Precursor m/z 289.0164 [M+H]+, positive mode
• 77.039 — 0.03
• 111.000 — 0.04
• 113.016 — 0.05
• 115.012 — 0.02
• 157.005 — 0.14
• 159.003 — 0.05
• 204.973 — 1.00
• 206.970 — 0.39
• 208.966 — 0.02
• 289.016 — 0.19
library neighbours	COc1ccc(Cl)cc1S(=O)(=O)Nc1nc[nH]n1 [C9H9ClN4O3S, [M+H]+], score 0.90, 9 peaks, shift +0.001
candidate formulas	C8H7F3O8 (-0.6 ppm), C9H7Cl2FN6 (-0.7 ppm), C9H9ClN4O3S (+2.6 ppm), C6H4F4N4O5 (-9.2 ppm); 58 CHNOPSFCl formulas within 10 ppm
formula	C9H9ClN4O3S
diagnostic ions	77.039 = phenyl
smiles	c1nnc(NS(=O)(=O)c2ccc(Cl)cc2OC)[nH]1
instrument	Bruker timsTOF Pro 2
collision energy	20 eV
ccs	159.2
